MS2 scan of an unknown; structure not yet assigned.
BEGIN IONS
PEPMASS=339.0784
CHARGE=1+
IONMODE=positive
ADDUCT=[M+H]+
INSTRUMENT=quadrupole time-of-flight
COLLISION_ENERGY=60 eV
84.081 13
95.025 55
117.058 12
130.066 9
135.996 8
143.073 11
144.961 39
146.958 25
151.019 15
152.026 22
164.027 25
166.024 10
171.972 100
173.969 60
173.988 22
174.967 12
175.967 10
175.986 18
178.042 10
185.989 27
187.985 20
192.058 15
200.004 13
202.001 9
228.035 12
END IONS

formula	C15H16Cl2N4O
smiles	O=C(NC1CCCN(c2ccc(Cl)cc2Cl)C1)c1cc[nH]n1
name	N-[1-(2,4-dichlorophenyl)piperidin-3-yl]-1H-pyrazole-3-carboxamide
